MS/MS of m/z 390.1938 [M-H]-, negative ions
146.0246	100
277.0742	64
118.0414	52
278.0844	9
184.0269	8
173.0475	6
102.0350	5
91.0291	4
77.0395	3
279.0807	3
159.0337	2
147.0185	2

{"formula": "C22H25N5O2", "precursor_ion": "C22H24N5O2-", "fragments": "277.0742 C15H9N4O2-, 173.0475 C8H5N4O-, 146.0246 C8H4NO2-, 118.0414 C6H4N3-, 102.0350 C7H4N-", "groups": "amide; benzene ring; pyridine", "smiles": "CN(C(=O)c1ccccc1C(=O)NCc1nnc2ccccn12)C1CCCCC1", "instrument": "Bruker timsTOF Pro 2", "collision_energy": "40 eV", "ccs": "193.5"}
